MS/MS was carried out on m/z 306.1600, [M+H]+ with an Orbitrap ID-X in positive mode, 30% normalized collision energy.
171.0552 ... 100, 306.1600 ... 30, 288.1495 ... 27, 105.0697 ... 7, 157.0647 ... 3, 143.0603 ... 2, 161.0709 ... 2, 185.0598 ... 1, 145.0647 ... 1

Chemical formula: C19H19N3O. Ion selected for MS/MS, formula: C19H20N3O+. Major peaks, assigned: 288.1495 C19H18N3+; 171.0552 C10H7N2O+; 105.0697 C8H9+. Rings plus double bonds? 12. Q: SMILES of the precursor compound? Cc1cc(C)c(NC(=O)c2cc3ccccc3nc2N)c(C)c1.
